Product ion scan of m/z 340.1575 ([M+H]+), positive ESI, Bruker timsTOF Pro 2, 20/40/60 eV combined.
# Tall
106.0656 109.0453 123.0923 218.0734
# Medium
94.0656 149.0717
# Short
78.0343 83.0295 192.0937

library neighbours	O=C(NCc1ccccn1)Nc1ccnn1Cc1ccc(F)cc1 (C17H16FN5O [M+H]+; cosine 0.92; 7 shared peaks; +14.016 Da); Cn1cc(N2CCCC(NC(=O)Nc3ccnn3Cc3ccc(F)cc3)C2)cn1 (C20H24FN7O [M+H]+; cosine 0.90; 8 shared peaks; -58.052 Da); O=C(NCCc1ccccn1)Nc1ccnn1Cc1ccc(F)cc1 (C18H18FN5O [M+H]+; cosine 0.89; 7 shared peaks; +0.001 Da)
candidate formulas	C12H23ClF5N3 (+0.5 ppm), C18H18FN5O (+2.0 ppm), C10H22FN7O3S (+3.9 ppm), C18H21N5S (-4.6 ppm), C13H24F2N3O3P (-6.2 ppm); 43 CHNOPSFCl formulas within 10 ppm
formula	C18H18FN5O
precursor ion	C18H19FN5O+
groups	urea; benzene ring; pyridine; pyrazole; aryl fluoride
smiles	O=C(NCCc1ccccn1)Nc1ccnn1Cc1ccccc1F
name	3-{1-[(2-fluorophenyl)methyl]-1H-pyrazol-5-yl}-1-[2-(pyridin-2-yl)ethyl]urea
